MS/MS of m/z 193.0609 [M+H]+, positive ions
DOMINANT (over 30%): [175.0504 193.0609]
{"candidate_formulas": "C9H8N2O3 (+0.7 ppm), C7H10F2N2S (+1.8 ppm)", "formula": "C9H8N2O3", "neutral_losses": "H2O (water) to 175.0504", "groups": "carboxylic acid; furan; pyrazole", "smiles": "Cn1cc(-c2ccoc2C(=O)O)cn1", "instrument": "Orbitrap ID-X", "collision_energy": "NCE 15"}
